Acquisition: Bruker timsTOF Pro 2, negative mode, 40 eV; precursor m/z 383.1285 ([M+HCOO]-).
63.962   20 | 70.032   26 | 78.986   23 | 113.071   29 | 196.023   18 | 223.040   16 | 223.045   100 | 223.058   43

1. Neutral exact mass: 338.1300
2. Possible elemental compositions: C16H22N2O4S (+0.8 ppm), C17H15FN6O (+3.4 ppm), C17H23FN2S2 (+4.8 ppm), C14H21F3N2O2S (+8.0 ppm); 67 CHNOPSFCl formulas within 10 ppm
3. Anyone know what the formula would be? C16H22N2O4S
4. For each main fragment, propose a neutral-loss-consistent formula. 223.045 C11H11O3S-, 113.071 C5H9N2O-, 78.986 CH3O2S-, 70.032 C3H4NO-, 63.962 O2S-
5. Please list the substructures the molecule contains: amide, sulfone, benzene ring, pyrrolidine
6. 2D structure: NC(=O)C1CCN(C(=O)CS(=O)(=O)CCCc2ccccc2)C1
